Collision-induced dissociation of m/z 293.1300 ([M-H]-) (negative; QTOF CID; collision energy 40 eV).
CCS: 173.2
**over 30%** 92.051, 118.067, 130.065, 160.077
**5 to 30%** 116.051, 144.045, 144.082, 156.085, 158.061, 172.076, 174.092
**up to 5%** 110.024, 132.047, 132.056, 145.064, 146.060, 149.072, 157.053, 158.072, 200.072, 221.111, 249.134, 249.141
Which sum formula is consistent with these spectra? C18H18N2O2
Q: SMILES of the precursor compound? C(C(=O)Nc1ccccc1)N1C(=O)CCCc2ccccc21
